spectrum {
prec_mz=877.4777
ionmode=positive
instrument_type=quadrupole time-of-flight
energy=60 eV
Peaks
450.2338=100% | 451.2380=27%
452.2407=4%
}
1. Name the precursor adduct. [2M+Na]+
2. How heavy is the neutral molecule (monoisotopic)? 427.2447
3. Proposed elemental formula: C22H32F3N3O2
4. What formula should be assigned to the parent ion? C44H64F6N6NaO4+
